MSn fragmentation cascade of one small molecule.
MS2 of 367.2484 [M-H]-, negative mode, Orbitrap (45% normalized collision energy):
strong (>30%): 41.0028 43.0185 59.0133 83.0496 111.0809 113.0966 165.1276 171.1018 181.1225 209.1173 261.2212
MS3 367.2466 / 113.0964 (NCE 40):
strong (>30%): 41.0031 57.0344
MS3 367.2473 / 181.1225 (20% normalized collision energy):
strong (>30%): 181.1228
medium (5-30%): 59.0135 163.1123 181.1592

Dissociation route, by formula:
C21H35O5-, minus C14H22O4 gives C7H13O-
C21H35O5-, minus C10H18O3 gives C11H17O2-
formula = C21H36O5
class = Fatty Acyls / Eicosanoids
smiles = CCCCCC(C)(O)C=CC1C(O)CC(O)C1CC=CCCCC(=O)O
name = Carboprost
